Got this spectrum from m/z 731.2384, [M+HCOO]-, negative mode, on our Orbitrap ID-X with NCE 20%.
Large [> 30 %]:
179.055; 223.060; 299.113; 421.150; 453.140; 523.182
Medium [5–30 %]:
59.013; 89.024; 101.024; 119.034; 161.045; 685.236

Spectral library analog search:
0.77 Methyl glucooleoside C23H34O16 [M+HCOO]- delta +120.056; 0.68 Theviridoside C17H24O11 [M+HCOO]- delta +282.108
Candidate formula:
C31H42O17
Losses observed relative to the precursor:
CH2O2 (formic acid from the adduct) to 685.236
Are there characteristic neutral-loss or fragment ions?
59.013 = acetate or sugar cross-ring ion
Is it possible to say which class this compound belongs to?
Lipids and lipid-like molecules > Saccharolipids
What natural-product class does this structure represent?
Terpenoids > Monoterpenoids > Secoiridoid monoterpenoids
Annotation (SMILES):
CC=C1C(OC2OC(CO)C(O)C(O)C2O)OC=C(C(=O)OC)C1CC(=O)OCC1OC(OCCc2ccc(O)cc2)C(O)C(O)C1O
Proper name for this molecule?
Nuezhenide
